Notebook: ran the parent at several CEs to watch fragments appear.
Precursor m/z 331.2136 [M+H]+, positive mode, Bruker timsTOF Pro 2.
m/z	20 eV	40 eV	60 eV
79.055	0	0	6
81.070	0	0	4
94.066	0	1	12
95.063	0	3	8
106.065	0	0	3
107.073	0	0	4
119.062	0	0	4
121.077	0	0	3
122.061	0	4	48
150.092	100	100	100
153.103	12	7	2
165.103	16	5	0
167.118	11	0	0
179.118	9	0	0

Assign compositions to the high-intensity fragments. 167.118 C9H15N2O+, 165.103 C9H13N2O+, 153.103 C8H13N2O+, 150.092 C9H12NO+, 122.061 C7H8NO+, 94.066 C6H8N+. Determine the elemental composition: C18H26N4O2. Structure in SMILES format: O1CCC(CNC(=O)c2cc(C)n(CC)c2C)C1c1cnn(C)c1.
